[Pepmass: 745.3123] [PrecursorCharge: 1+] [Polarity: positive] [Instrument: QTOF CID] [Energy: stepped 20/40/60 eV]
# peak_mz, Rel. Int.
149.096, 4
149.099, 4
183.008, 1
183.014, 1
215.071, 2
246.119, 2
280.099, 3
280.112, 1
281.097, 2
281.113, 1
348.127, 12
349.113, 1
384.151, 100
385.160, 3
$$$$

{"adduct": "[2M+Na]+", "formula": "C16H22F3N3O3", "rdbe": "6", "smiles": "COc1cc(C(F)(F)F)ncc1NC(=O)N1CCOCC1CC(C)C"}
